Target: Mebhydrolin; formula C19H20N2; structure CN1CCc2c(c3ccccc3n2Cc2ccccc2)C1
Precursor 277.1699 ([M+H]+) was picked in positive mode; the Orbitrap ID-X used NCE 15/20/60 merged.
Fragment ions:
44.049 = 0.13 "C2H6N+" / 91.054 = 1.00 "C7H7+" / 234.128 = 0.87 "C17H16N+" / 277.170 = 0.03 "C19H21N2+"
